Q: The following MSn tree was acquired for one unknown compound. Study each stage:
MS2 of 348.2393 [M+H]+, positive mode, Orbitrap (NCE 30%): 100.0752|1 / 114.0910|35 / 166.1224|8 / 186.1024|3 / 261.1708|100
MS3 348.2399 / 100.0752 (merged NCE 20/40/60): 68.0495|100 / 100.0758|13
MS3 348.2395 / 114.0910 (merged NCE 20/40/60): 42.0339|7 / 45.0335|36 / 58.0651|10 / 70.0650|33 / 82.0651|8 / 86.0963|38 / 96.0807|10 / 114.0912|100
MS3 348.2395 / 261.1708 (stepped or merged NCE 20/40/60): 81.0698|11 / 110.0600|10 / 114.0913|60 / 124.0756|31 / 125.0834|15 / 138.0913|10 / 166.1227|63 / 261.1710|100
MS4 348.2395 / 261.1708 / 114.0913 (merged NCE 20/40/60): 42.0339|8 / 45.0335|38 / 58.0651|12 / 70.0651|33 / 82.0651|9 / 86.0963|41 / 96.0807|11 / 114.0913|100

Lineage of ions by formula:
C18H30N5O2+, minus C13H20N4O gives C5H10NO+
C18H30N5O2+, minus C12H18N4O gives C6H12NO+
C18H30N5O2+, minus C4H9NO gives C14H21N4O+, minus C8H9N3 gives C6H12NO+
Formula: C18H29N5O2
Smiles: C(CN(C)C(=O)C1CCC(Nc2cnccn2)CC1)N1CCOCC1
